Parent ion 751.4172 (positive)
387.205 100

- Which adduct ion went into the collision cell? [2M+Na]+
- What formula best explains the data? C23H28N2O2
- Instrument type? Bruker timsTOF Pro 2
- Which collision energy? stepped 20/40/60 eV
- Collision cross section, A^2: 258.0
